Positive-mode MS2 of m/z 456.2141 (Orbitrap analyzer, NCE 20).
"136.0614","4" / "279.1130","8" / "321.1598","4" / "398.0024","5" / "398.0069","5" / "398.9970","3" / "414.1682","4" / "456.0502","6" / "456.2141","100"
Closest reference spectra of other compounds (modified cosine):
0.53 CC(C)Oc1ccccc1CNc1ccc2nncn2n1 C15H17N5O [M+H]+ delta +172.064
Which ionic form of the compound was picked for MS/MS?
[M+H]+
Which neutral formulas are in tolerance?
C25H25N7O2 (-0.3 ppm), C24H29N3O6 (+2.6 ppm), C15H32ClFN9O2P (-4.6 ppm), C15H32F3N3O9 (-4.9 ppm); 80 CHNOPSFCl formulas within 5 ppm
From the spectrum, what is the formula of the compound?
C25H25N7O2
Assigned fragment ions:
414.1682 C22H20N7O2+, 321.1598 C20H21N2O2+, 279.1130 C17H15N2O2+, 136.0614 C5H6N5+
Annotated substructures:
nitrile; benzene ring; pyridine; pyrimidine
Write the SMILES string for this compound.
c1c(-c2cccc3cc(C(C)Nc4ncnc(N)c4C#N)n(C(C)C)c(=O)c23)ccc(=O)n1C
